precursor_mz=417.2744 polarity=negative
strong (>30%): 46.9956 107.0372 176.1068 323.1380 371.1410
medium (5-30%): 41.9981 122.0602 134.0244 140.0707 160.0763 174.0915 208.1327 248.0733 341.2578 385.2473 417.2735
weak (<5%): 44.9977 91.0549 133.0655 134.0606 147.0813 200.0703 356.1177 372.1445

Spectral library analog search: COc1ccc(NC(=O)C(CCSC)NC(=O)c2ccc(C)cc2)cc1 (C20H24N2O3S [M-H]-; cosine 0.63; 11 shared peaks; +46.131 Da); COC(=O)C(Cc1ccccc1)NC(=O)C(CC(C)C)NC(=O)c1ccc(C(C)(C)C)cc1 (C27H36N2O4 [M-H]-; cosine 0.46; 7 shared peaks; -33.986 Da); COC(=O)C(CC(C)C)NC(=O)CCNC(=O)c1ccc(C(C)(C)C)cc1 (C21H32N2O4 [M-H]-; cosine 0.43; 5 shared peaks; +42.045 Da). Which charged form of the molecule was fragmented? [M-H]-. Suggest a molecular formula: C24H38N2O4. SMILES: COC(=O)C(CC(C)C)NC(=O)C(CC(C)C)NC(=O)c1ccc(C(C)(C)C)cc1. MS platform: Orbitrap ID-X. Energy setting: NCE 20/30/60 merged.
